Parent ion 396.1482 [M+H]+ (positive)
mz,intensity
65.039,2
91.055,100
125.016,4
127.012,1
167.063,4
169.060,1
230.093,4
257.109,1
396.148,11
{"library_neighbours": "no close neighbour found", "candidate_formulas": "C22H22ClN3O2 (+2.2 ppm), C12H29Cl2FN5O2P (-2.7 ppm), C28H17N3 (-3.4 ppm), C12H26FNO12 (-7.5 ppm); 123 CHNOPSFCl formulas within 10 ppm", "formula": "C22H22ClN3O2", "precursor_ion": "C22H23ClN3O2+", "smiles": "CC(C)C(NC(=O)c1ccc(=O)n(Cc2ccccc2)n1)c1ccc(Cl)cc1", "instrument": "Bruker timsTOF Pro 2", "collision_energy": "stepped 20/40/60 eV", "ccs": "202.8"}
